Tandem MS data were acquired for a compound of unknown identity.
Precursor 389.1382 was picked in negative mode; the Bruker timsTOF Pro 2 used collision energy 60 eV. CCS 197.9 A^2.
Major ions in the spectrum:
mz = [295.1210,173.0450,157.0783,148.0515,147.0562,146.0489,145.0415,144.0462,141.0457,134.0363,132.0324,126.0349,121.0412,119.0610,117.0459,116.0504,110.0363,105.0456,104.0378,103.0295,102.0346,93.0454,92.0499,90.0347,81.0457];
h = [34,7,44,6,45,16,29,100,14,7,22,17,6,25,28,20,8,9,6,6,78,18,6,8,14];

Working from [M-H]-: M = 389.1382 + 1.0073 = 390.1455 Da.
The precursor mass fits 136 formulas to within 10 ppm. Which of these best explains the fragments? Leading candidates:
C18H23N4O4P -0.6 ppm, 100%
C18H15FN10 -2.7 ppm, 100%
C20H18N6O3 +3.7 ppm, 100%
The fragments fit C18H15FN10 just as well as C20H18N6O3, but the true formula is C20H18N6O3 (+3.7 ppm, RDBE 15).
Identify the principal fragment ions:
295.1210 C16H15N4O2-, loss of C4H2N2O
157.0783 C10H9N2-, loss of C10H8N4O3
147.0562 C8H7N2O-, loss of C12H10N4O2
144.0462 C9H6NO-, loss of C11H11N5O2
102.0346 C7H4N-, loss of C13H13N5O3
Substructure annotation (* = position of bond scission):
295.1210 *n1ncc(C(=O)N2CCOC(c3cccc(C#N)c3)C2)c1C
102.0346 *c1cccc(C#N)c1
The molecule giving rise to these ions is Cc1c(C(=O)N2CCOC(c3cccc(C#N)c3)C2)cnn1-c1ccc(=O)[nH]n1 (C20H18N6O3).
